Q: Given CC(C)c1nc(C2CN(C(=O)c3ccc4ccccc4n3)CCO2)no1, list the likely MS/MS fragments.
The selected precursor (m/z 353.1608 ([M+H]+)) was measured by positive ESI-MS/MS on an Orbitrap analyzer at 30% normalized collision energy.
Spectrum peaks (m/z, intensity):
[86.0964, 26]
[110.0714, 33] C5H8N3+
[111.0554, 49] C5H7N2O+
[146.0602, 999]
[156.1497, 36]
[170.0604, 23] C11H8NO+
[173.0715, 41] C10H9N2O+
[174.0554, 568]
[180.1135, 186] C9H14N3O+
[185.0714, 25] C11H9N2O+
[199.0869, 67] C12H11N2O+
[241.0977, 446] C14H13N2O2+
[283.1197, 364] C15H15N4O2+
[353.1612, 163] C19H21N4O3+
